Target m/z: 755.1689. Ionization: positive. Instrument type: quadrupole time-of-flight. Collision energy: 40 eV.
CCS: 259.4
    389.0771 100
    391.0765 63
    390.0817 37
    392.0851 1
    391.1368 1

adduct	[2M+Na]+
formula	C19H15ClN4O2
